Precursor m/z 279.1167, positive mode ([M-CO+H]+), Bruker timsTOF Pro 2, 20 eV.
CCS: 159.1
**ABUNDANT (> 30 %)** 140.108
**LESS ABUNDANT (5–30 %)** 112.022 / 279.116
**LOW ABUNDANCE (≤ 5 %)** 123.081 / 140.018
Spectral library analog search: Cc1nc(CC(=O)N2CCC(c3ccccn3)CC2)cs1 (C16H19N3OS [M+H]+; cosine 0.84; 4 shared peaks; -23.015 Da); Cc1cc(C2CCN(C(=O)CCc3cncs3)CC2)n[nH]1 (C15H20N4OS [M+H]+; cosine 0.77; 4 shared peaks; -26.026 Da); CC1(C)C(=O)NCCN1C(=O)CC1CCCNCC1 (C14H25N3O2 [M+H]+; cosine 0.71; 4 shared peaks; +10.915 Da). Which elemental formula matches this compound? C15H18N2O3S. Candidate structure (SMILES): CC1CN(C(=O)Cn2ccc(=O)c3sccc32)CC(C)O1.
